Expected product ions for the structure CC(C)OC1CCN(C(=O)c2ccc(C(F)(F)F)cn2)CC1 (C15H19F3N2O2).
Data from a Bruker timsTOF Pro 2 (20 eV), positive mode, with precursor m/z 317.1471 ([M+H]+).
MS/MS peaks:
317.148 9 C15H20F3N2O2+
275.101 3 C12H14F3N2O2+
257.090 100 C12H12F3N2O+
203.043 16 C8H6F3N2O+
174.017 6 C7H3F3NO+
146.022 2 C6H3F3N+
Ion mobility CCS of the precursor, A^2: 170.4
